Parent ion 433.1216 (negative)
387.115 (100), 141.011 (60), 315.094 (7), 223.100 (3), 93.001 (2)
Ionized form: [M+HCOO]-
Provide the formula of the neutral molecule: C17H25ClN2O4S
Name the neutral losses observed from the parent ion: CH2O2 (formic acid from the adduct) to 387.115
Compute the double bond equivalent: 6
SMILES: c1cc(OC(C)C(=O)NC2CCN(S(=O)(=O)CC)CC2)c(C)cc1Cl
Which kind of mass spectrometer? Bruker timsTOF Pro 2
Energy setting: 20/40/60 eV combined
Collision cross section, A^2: 197.9
